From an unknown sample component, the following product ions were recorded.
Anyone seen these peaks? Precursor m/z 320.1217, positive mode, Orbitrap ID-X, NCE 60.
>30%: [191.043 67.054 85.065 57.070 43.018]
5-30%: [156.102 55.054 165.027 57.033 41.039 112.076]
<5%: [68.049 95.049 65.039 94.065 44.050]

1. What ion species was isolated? [M+H]+
2. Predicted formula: C13H16F3N3O3
3. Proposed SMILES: O=C(NCCn1nc(C(F)(F)F)ccc1=O)C1CCOCC1
